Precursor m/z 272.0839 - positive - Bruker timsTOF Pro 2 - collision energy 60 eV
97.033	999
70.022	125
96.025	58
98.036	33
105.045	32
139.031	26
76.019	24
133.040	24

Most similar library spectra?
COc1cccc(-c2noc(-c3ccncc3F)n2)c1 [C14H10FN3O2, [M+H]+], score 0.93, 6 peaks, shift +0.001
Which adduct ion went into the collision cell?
[M+H]+
Which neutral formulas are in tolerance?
C8H16Cl2FN5 (-0.2 ppm), C12H15FNO3P (-2.7 ppm), C14H10FN3O2 (+3.4 ppm), C11H14FN3O2S (-9.0 ppm), C9H8F3N7 (-10.0 ppm); 26 CHNOPSFCl formulas within 10 ppm
Which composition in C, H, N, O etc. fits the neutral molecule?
C14H10FN3O2
Calc. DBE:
11
What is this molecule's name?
3-fluoro-4-[3-(4-methoxyphenyl)-1,2,4-oxadiazol-5-yl]pyridine
Enter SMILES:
c1(-c2noc(-c3ccncc3F)n2)ccc(OC)cc1
